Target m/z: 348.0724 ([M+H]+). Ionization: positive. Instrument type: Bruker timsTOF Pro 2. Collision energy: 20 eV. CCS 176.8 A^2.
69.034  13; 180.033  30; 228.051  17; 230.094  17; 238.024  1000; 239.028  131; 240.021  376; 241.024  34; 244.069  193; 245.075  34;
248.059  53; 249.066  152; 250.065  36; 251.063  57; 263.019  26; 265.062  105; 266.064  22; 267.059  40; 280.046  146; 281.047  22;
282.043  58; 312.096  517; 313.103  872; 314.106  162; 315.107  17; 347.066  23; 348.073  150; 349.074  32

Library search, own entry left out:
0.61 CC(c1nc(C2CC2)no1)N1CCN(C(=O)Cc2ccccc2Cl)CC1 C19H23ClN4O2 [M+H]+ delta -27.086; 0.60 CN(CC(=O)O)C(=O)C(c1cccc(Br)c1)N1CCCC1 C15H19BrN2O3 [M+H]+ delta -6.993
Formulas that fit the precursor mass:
C11H16F3NO6S (+0.2 ppm), C14H13ClF3N3O2 (+0.8 ppm), C15H14FN5S2 (-6.7 ppm); 96 CHNOPSFCl formulas within 10 ppm
Which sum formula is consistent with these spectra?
C14H13ClF3N3O2
Report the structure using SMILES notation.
FC(F)(F)COc1cc(Cl)ccc1NCc1noc(C2CC2)n1
